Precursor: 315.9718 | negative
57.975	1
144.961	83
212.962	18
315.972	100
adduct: [M-H]-
formula: C11H9Cl2N3O2S
fragments: 144.961 C6H3Cl2-
smiles: c1(COC)nnc(NC(=O)c2c(Cl)cccc2Cl)s1
instrument: Orbitrap ID-X
collision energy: NCE 20/30/60 merged
